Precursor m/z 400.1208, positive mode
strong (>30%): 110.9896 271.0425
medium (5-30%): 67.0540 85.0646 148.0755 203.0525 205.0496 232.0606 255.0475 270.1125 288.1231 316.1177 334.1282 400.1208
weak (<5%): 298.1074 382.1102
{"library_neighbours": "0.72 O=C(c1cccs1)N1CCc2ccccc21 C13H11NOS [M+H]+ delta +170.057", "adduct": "[M+H]+", "neutral_mass": "399.1140", "formula": "C21H21NO5S", "precursor_ion": "C21H22NO5S+", "fragments": "316.1177 C17H18NO5+; 271.0425 C15H11O3S+; 110.9896 C5H3OS+", "smiles": "COc1cccc(C2C(C(=O)c3cccs3)=C(O)C(=O)N2CC2CCCO2)c1", "name": "4-hydroxy-2-(3-methoxyphenyl)-1-(oxolan-2-ylmethyl)-3-(thiophene-2-carbonyl)-2H-pyrrol-5-one", "instrument": "Orbitrap ID-X", "collision_energy": "NCE 20/30/60 merged"}
